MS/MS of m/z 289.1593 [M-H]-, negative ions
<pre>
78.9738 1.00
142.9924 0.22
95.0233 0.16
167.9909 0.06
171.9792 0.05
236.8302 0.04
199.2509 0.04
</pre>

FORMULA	C13H26N2O3S
FRAGMENTS	142.9924 C4H3N2O2S-, 95.0233 C4H3N2O-, 78.9738 HNO2S-
SMILES	CC(C)(C)CS(=O)(=O)NC1CC(=O)N(C(C)(C)C)C1
INSTRUMENT	Bruker timsTOF Pro 2
COLLISION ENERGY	60 eV
CCS	191.2
